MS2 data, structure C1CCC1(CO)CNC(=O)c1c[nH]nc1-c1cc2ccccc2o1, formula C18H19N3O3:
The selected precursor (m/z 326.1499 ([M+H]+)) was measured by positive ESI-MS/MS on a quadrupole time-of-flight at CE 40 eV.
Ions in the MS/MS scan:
over 30%:
211.051 [C12H7N2O2+]
5 to 30%:
156.046 / 184.041
up to 5%:
81.070 [C6H9+] / 116.107 [C6H14NO+] / 183.056 [C11H7N2O+]
Collision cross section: 178.6
